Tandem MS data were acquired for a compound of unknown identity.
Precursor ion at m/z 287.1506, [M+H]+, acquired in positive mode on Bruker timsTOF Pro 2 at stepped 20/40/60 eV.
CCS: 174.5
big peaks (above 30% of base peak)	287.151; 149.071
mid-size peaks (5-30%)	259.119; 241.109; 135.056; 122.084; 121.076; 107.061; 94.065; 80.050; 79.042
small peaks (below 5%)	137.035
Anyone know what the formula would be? C15H18N4O2. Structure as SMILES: O=C(Nc1cccnc1OCC)c1ccc(N(C)C)nc1.
